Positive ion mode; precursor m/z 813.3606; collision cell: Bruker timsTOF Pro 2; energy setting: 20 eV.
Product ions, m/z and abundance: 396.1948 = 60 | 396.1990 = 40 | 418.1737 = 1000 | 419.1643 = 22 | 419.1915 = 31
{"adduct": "[2M+Na]+", "formula": "C22H25N3O4", "fragments": "418.1737 C22H25N3NaO4+"}
